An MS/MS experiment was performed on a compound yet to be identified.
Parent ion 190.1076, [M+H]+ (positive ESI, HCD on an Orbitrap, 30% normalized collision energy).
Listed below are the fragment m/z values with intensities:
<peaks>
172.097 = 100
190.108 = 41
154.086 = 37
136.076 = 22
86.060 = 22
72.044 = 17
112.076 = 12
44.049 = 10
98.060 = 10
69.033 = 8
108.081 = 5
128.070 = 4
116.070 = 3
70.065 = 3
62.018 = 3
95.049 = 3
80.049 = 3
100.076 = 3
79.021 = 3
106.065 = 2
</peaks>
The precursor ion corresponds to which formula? C8H16NO4+. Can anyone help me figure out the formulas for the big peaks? 172.097 C8H14NO3+; 154.086 C8H12NO2+; 136.076 C8H10NO+. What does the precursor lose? H2O (water) to 172.097, H4O2 (two waters) to 154.086. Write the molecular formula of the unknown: C8H15NO4. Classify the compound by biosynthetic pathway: Alkaloids > Lysine alkaloids. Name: castanospermine. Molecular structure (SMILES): OC1CN2CCC(O)C2C(O)C1O. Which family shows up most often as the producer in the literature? Fabaceae.
